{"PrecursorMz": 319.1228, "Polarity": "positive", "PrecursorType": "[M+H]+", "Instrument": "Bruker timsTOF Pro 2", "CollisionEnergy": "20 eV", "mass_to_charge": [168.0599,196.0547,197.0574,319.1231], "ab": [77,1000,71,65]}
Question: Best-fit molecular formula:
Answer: C15H18N4O2S
Question: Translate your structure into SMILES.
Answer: COc1ccccc1NC(=O)C(C)Sc1nncn1C1CC1
Question: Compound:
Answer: 2-[(4-cyclopropyl-4H-1,2,4-triazol-3-yl)sulfanyl]-N-(2-methoxyphenyl)propanamide
